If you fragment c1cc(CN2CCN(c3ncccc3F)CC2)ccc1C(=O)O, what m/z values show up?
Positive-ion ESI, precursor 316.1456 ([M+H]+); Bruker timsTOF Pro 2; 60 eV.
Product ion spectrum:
m/z 107.0497[1.000] [C7H7O+] | 113.0515[0.419] [C5H6FN2+] | 139.0672[0.279] [C7H8FN2+] | 135.0446[0.257] [C8H7O2+] | 96.0249[0.241] [C5H3FN+] | 77.0395[0.240] | 112.0566[0.077] | 125.0518[0.074] [C6H6FN2+]
Collision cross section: 175.4
